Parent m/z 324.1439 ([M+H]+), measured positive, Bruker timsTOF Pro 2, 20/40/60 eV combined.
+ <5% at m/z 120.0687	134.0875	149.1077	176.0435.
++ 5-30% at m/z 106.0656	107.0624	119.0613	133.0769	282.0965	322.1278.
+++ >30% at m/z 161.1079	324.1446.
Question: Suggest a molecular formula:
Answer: C15H16F3N5
Question: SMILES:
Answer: FC(F)(F)c1ccnc(NCc2ccc(N3CCCC3)nc2)n1
